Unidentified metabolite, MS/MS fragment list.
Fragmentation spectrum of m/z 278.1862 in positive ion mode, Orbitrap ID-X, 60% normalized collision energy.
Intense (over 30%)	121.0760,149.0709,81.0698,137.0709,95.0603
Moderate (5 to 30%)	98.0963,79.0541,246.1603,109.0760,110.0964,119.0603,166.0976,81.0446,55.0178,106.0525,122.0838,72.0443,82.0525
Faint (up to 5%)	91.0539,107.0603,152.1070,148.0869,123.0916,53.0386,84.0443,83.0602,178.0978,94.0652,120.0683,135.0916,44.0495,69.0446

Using [M+H]+, the arithmetic 278.1862 - 1.0073 gives 277.1789 Da for M.
Considering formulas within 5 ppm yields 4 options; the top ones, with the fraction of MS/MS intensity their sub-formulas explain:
C15H23N3O2 -0.4 ppm, 100%
C10H24ClN7 +2.7 ppm, 22%
C8H23N9S -2.8 ppm, 38%
C12H24FN3O3 -4.5 ppm, 23%
The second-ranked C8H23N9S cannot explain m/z 149.0709, whereas C15H23N3O2 assigns it as C8H9N2O+.
Best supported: C15H23N3O2, mass error -0.4 ppm, RDBE 6.
Working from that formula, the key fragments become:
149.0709 C8H9N2O+, loss of C7H15NO
137.0709 C7H9N2O+, loss of C8H15NO
121.0760 C7H9N2+, loss of C8H15NO2
98.0963 C6H12N+, loss of C9H12N2O2
95.0603 C5H7N2+, loss of C10H17NO2
81.0698 C6H9+, loss of C9H15N3O2
79.0541 C6H7+, loss of C9H17N3O2
Suggested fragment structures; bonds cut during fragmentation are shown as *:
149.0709 *C(=O)C1CCc2nccn2C1
121.0760 *C1CCc2nccn2C1
98.0963 *NCC1(*)CCCC1
81.0698 *CC1(*)CCCC1
Structure: COC1(CNC(=O)C2CCc3nccn3C2)CCCC1 (C15H23N3O2).
